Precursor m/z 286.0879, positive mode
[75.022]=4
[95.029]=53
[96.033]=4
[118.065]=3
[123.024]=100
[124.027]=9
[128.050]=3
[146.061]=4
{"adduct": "[M+H]+", "candidate_formulas": "C9H18ClFN3O2P (-1.0 ppm), C16H12FNO3 (+1.8 ppm), C16H15NO2S (-6.1 ppm); 34 CHNOPSFCl formulas within 10 ppm", "formula": "C16H12FNO3", "fragments": "146.061 C9H8NO+; 123.024 C7H4FO+; 95.029 C6H4F+; 75.022 C6H3+", "smiles": "O=C(O)c1ccc2c(c1)CCN2C(=O)c1cccc(F)c1", "instrument": "Bruker timsTOF Pro 2", "collision_energy": "40 eV", "ccs": "165.0"}
